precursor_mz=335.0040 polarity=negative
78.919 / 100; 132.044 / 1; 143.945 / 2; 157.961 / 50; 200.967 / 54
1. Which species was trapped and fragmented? [M-H]-
2. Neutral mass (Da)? 336.0110
3. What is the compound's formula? C14H13BrN2O3
4. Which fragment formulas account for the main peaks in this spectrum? 200.967 C6H6BrN2O-, 157.961 C5H5BrN-, 78.919 Br-
5. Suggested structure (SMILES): Cn1cc(Br)cc1C(=O)NCc1cccc(C(=O)O)c1
6. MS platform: Bruker timsTOF Pro 2
7. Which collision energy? 40 eV
8. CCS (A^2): 177.8
